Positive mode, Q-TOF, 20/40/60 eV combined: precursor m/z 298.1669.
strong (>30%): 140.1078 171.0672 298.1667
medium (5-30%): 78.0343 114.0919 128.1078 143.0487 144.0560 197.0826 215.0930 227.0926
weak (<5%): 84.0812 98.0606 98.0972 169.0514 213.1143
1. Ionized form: [M+H]+
2. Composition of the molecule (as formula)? C16H19N5O
3. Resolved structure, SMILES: N#Cc1c(NCC2CN(C3CC3)CCO2)nc2ccccn12
